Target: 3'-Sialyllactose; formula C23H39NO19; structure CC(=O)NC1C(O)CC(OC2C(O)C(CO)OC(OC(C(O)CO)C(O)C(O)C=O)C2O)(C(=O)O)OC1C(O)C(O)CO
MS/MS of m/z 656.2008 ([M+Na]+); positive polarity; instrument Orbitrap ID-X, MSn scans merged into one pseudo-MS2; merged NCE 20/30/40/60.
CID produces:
(656.2004 205) <C23H39NNaO19+>
(365.1573 43)
(365.1050 1000) <C12H22NaO11+>
(314.0845 237) <C11H17NNaO8+>
